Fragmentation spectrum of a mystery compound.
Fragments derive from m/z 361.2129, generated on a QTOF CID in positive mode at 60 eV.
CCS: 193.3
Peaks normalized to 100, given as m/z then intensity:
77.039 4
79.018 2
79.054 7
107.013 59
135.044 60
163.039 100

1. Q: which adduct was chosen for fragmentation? [M+H]+
2. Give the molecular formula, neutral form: C20H28N2O4
3. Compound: 1-(2,3-dihydro-1,4-benzodioxine-6-carbonyl)-N-(3-methylbutan-2-yl)piperidine-4-carboxamide
4. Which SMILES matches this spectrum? C1COc2ccc(C(=O)N3CCC(C(=O)NC(C)C(C)C)CC3)cc2O1
